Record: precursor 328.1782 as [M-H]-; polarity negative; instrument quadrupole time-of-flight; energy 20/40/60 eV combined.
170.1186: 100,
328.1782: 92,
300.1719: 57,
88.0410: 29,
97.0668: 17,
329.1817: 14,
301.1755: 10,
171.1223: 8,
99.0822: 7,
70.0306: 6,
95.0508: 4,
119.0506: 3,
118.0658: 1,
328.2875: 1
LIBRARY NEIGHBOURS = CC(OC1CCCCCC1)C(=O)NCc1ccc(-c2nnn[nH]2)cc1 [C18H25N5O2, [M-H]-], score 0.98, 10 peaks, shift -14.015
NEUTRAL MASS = 329.1852
FORMULA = C17H23N5O2
FRAGMENTS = 170.1186 C9H16NO2-; 119.0506 C8H7O-; 99.0822 C6H11O-; 97.0668 C6H9O-; 95.0508 C6H7O-; 88.0410 C3H6NO2-; 70.0306 C3H4NO-
NAME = 2-(cyclohexyloxy)-N-{[4-(1H-1,2,3,4-tetrazol-5-yl)phenyl]methyl}propanamide
SMILES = CC(OC1CCCCC1)C(=O)NCc1ccc(-c2nnn[nH]2)cc1
